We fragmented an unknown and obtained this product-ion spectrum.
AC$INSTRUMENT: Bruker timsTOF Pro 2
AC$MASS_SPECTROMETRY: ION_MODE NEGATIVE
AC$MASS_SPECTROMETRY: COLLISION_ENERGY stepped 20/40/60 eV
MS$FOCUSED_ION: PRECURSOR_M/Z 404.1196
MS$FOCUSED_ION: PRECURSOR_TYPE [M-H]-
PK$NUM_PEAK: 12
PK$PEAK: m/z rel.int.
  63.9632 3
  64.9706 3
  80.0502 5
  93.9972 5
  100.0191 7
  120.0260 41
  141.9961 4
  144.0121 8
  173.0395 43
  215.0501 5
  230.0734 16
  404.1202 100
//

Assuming [M-H]-, subtracting the adduct gives 404.1196 + 1.0073 = 405.1269 Da for the neutral.
152 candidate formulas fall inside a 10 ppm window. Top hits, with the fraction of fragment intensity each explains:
C18H20FN5O3S -0.5 ppm, 100%
C19H24N3O3PS -1.8 ppm, 100%
C12H21FN9O2PS +2.0 ppm, 100%
C20H24ClN3O2S -2.2 ppm, 96%
C21H19N5O2S +2.3 ppm, 100%
The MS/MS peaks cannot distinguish C18H20FN5O3S from C21H19N5O2S. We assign C18H20FN5O3S (-0.5 ppm error, RDBE 11).
Candidate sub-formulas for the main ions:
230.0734 C12H9FN3O-, loss of C6H10N2O2S
144.0121 C5H6NO2S-, loss of C13H13FN4O
141.9961 C5H4NO2S-, loss of C13H15FN4O
120.0260 C7H3FN-, loss of C11H16N4O3S
100.0191 C7H2N-, loss of C11H17FN4O3S
93.9972 CH4NO2S-, loss of C17H15FN4O
80.0502 C5H6N-, loss of C13H13FN4O3S
The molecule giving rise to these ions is C(NC(=O)c1cc(S(=O)(=O)NC)cn1C)(c1cccc(F)c1)c1nccn1C (C18H20FN5O3S).
Stereo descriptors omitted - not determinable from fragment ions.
